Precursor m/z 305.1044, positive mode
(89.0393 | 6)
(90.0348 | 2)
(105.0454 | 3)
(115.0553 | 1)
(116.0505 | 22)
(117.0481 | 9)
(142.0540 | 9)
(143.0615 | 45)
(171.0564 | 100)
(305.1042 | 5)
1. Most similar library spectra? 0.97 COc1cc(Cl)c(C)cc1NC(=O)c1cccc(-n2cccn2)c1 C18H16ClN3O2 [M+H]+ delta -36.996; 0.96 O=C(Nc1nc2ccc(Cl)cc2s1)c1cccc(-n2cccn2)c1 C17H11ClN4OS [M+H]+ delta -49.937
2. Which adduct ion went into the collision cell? [M+H]+
3. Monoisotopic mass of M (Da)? 304.0960
4. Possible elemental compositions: C13H21Cl2F3 (-0.4 ppm), C10H12N10S (+1.4 ppm), C17H12N4O2 (+3.6 ppm), C14H16N4O2S (-7.5 ppm), C12H12F4N4O (+7.9 ppm); 53 CHNOPSFCl formulas within 10 ppm
5. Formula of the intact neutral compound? C17H12N4O2
6. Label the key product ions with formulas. 171.0564 C10H7N2O+, 143.0615 C9H7N2+, 142.0540 C9H6N2+, 89.0393 C7H5+
7. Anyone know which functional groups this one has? amide, phenol, nitrile, benzene ring, pyrazole
8. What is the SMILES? N#Cc1ccc(O)c(NC(=O)c2cccc(-n3cccn3)c2)c1
9. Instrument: Bruker timsTOF Pro 2
10. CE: stepped 20/40/60 eV
